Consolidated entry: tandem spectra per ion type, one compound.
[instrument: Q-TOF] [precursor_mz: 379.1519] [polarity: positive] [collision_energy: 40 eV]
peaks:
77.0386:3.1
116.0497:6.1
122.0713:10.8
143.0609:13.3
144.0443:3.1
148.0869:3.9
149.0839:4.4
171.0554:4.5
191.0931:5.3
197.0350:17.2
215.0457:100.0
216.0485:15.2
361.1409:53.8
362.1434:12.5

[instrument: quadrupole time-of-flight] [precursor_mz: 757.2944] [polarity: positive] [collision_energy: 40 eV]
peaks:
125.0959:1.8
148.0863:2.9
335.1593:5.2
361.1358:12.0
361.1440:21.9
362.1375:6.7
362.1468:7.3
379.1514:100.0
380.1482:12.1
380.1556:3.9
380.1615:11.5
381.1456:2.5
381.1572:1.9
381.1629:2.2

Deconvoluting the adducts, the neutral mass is 378.1446 from 379.1519 as [M+H]+; 378.1436 from 757.2944 as [2M+H]+.
Which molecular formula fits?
C19H18N6O3
Annotate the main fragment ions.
from the [M+H]+ precursor, 361.1409 C19H17N6O2+; 215.0457 C11H7N2O3+; 197.0350 C11H5N2O2+; 143.0609 C9H7N2+; 122.0713 C6H8N3+
2D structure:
c1(N2CCN(C(=O)c3cc(C(=O)O)nn3-c3ccccc3)CC2)ncccn1
